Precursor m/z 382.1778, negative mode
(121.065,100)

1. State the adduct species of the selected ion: [M+HCOO]-
2. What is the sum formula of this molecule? C17H24FN3O3
3. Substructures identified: amide; tertiary amine; benzene ring; pyrrolidine
4. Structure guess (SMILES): Cc1cccc(C)c1OCCNC(=O)CN1CC(F)CC1C(N)=O
5. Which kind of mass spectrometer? Bruker timsTOF Pro 2
6. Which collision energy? 40 eV
7. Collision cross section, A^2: 201.1
